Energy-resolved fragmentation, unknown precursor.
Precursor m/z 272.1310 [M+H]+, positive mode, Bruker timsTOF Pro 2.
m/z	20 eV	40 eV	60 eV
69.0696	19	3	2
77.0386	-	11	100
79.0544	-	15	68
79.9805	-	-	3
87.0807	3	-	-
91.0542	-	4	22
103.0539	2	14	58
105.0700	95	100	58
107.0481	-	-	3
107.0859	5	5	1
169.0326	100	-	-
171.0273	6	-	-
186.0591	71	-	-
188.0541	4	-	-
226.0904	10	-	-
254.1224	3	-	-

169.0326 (C8H9O2S+) is most intense at low collision energy but is overtaken by 77.0386 (C6H5+) at high collision energy.
Fragments: 226.0904 C11H16NO2S+, 186.0591 C8H12NO2S+, 169.0326 C8H9O2S+, 105.0700 C8H9+, 103.0539 C8H7+, 91.0542 C7H7+, 77.0386 C6H5+, 69.0696 C5H9+
Formula: C13H21NO3S
Smiles: c1(S(=O)(=O)NC(CC)CCO)cc(C)ccc1C
